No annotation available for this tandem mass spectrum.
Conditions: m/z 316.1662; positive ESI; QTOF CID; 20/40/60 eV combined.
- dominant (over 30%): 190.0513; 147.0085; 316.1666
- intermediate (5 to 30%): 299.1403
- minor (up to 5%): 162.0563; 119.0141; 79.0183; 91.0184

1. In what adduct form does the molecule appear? [M+H]+
2. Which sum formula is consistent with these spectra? C17H21N3O3
3. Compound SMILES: NC1CN(C(=O)c2ccc3c(c2)C(=O)NCCO3)CC12CCC2
4. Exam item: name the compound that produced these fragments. 7-{8-amino-6-azaspiro[3.4]octane-6-carbonyl}-2,3,4,5-tetrahydro-1,4-benzoxazepin-5-one
